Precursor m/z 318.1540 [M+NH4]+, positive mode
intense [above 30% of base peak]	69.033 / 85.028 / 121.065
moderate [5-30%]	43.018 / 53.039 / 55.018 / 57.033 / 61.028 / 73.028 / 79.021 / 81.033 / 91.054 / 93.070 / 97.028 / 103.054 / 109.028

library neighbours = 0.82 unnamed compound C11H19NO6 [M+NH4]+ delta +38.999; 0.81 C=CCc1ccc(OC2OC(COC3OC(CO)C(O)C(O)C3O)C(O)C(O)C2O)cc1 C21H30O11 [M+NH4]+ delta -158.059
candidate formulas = C13H15F3N4O (+1.3 ppm), C14H20O7 (-2.4 ppm), C12H26Cl2N2S (+2.7 ppm), C10H17ClN8O (-4.0 ppm), C11H20F3N2O2P (-4.2 ppm); 19 CHNOPSFCl formulas within 5 ppm
formula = C14H20O7
fragments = 121.065 C8H9O+; 97.028 C5H5O2+; 85.028 C4H5O2+; 69.033 C4H5O+; 61.028 C2H5O2+
class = Organic oxygen compounds > Organooxygen compounds > Carbohydrates and carbohydrate conjugates
smiles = OCCc1ccc(OC2OC(CO)C(O)C(O)C2O)cc1
name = Icariside D2
instrument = Orbitrap ID-X
collision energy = NCE 60
